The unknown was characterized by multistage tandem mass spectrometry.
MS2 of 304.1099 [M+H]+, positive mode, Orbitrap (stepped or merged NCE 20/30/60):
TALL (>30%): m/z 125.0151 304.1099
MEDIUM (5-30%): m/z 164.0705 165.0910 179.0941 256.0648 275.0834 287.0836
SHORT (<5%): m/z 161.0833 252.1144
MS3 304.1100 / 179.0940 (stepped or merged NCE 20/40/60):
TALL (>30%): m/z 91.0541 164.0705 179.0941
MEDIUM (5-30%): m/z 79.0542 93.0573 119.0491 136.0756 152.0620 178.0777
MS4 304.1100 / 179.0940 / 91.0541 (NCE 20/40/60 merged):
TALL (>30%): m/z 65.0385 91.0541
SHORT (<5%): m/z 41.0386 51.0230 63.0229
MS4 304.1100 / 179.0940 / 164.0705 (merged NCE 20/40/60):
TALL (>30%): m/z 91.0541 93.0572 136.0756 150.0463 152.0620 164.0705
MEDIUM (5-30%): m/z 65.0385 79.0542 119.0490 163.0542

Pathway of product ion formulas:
C17H19ClNO2+, minus C7H6Cl gives C10H13NO2+, minus C3H6NO2 gives C7H7+
C17H19ClNO2+, minus C7H6Cl gives C10H13NO2+, minus CH3 gives C9H10NO2+
Formula	C17H18ClNO2
Name	1-(4-chlorophenyl)-6,7-dimethoxy-1,2,3,4-tetrahydroisoquinoline
Smiles	COc1cc2c(cc1OC)C(c1ccc(Cl)cc1)NCC2
